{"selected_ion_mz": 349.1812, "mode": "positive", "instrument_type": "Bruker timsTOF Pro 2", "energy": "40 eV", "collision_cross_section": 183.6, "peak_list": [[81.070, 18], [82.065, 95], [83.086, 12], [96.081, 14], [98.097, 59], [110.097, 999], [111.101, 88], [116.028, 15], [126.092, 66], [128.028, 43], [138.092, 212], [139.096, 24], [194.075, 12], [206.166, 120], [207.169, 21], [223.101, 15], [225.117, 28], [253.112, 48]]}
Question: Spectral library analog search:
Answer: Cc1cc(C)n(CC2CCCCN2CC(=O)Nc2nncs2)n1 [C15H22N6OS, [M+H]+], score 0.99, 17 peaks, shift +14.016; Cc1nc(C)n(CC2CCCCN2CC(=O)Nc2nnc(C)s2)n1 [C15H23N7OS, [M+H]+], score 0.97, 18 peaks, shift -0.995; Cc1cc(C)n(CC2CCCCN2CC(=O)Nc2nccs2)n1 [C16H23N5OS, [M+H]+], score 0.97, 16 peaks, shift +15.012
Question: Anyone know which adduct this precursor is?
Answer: [M+H]+
Question: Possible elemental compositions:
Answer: C16H24N6OS (+2.0 ppm), C21H21FN4 (-3.2 ppm), C11H24F4N6S (+5.7 ppm); 47 CHNOPSFCl formulas within 10 ppm
Question: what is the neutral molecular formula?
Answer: C16H24N6OS
Question: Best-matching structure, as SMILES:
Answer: Cc1cc(C)n(CC2CCCCN2CC(=O)Nc2nnc(C)s2)n1
